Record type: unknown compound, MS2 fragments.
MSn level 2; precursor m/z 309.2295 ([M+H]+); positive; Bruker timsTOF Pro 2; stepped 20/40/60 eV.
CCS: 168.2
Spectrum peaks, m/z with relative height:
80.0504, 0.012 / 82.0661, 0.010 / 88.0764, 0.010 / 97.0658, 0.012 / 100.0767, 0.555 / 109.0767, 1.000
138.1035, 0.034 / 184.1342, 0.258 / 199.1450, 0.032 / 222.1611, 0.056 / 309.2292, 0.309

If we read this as [M+H]+, the neutral should be 309.2295 - 1.0073 = 308.2222 Da.
Formula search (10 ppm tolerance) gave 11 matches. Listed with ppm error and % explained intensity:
C13H29FN4O3 -0.5 ppm, 84%
C16H28N4O2 +3.2 ppm, 100%
C9H25FN10O +8.2 ppm, 87%
m/z 184.1342 cannot arise from C9H25FN10O, but from C16H28N4O2 it is readily C10H18NO2+.
Fragment-based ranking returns C16H28N4O2; error = +3.2 ppm, RDBE = 5.
Annotated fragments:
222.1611 C12H20N3O+, loss of morpholine (C4H9NO)
199.1450 C10H19N2O2+, loss of C6H10N2
184.1342 C10H18NO2+, loss of C6H11N3
138.1035 C7H12N3+, loss of C9H17NO2
109.0767 C6H9N2+, loss of C10H20N2O2
100.0767 C5H10NO+, loss of C11H19N3O; methylene-morpholinium
Result: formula C16H28N4O2, SMILES Cc1cnn(C)c1CNCC1(N2CCOCC2)CCCOC1
Heads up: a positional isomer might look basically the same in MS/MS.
